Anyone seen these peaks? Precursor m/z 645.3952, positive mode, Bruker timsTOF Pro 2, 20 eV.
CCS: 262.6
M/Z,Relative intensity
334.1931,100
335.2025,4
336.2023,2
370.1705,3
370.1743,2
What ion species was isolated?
[2M+Na]+
Elemental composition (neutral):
C16H29N3OS
Peak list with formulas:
334.1931 C16H29N3NaOS+
